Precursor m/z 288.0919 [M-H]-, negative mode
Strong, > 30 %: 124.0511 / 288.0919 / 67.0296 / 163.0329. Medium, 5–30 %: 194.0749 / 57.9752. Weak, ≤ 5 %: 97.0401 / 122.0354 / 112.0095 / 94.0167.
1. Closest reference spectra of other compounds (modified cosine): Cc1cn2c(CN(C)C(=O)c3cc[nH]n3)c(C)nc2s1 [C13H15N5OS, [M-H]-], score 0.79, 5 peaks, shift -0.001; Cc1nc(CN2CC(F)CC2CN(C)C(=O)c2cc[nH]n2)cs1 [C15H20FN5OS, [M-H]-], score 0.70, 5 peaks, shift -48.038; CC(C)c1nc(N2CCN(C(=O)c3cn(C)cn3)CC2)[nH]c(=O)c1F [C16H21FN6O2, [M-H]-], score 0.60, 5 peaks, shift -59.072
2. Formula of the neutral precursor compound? C13H15N5OS
3. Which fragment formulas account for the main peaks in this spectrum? 194.0749 C9H12N3S-; 163.0329 C8H7N2S-; 124.0511 C5H6N3O-; 67.0296 C3H3N2-
4. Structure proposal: Cc1cn2c(CN(C)C(=O)c3cn[nH]c3)c(C)nc2s1
5. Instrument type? Orbitrap ID-X
6. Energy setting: NCE 30%
